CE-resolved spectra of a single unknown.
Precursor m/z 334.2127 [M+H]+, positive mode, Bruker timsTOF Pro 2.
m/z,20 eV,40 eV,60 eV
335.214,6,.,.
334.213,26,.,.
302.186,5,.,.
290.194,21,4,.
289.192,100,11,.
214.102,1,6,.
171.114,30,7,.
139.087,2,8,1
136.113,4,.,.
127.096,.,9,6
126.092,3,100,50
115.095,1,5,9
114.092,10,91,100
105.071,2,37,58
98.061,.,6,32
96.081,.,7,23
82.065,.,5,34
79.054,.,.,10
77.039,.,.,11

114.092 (C6H12NO+) becomes the base peak at high energy, while 289.192 (C17H25N2O2+) holds that role at low energy.
Formula	C18H27N3O3
Smiles	COCC1(C(N)=O)CCCN1CC(=O)N(C)Cc1ccccc1C
Name	2-(methoxymethyl)-1-({methyl[(2-methylphenyl)methyl]carbamoyl}methyl)pyrrolidine-2-carboxamide
